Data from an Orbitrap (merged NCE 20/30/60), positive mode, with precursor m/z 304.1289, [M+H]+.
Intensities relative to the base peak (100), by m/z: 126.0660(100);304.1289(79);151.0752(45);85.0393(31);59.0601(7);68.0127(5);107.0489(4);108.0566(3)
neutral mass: 303.1219
precursor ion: C15H18N3O4+
fragments: 151.0752 C9H11O2+, 126.0660 C5H8N3O+, 107.0489 C7H7O+
diagnostic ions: 107.0489 = hydroxybenzyl
formula: C15H17N3O4
rdbe: 9
groups: amide; methoxy; benzene ring; pyrimidine
smiles: COc1cc(NC(=O)Cc2ccc(OC)c(OC)c2)ncn1
